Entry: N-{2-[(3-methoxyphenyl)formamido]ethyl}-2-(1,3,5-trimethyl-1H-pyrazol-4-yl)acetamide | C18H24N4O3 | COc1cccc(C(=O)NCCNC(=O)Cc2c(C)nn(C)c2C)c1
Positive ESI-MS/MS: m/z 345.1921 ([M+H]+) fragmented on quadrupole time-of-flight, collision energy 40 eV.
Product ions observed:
strong (>30%): 123.092 135.045
medium (5-30%): 77.040 107.050 151.087 178.087
weak (<5%): 193.145 194.129
CCS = 171.3
